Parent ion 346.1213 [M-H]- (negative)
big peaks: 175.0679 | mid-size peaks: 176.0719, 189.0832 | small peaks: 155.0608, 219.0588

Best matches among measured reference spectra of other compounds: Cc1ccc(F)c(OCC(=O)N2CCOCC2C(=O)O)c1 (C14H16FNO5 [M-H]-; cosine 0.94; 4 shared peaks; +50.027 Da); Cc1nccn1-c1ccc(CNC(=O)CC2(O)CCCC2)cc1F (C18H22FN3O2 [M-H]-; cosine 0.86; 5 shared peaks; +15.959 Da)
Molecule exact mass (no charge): 347.1281
Candidate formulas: C17H18FN3O4 (+1.3 ppm), C12H21F4N3O2S (-1.4 ppm), C20H17F4N (-3.3 ppm), C11H27FN3O2PS2 (+5.6 ppm), C14H18N7O2P (+7.5 ppm); 74 CHNOPSFCl formulas within 10 ppm
Predicted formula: C17H18FN3O4
Which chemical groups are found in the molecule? carboxylic acid, amide, benzene ring, morpholine, aryl fluoride
Please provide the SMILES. Cc1nc2cc(F)cc(C(=O)N3CCOC(CC(=O)O)C3)c2nc1C
Instrument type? Bruker timsTOF Pro 2
Which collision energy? 40 eV
CCS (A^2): 174.3
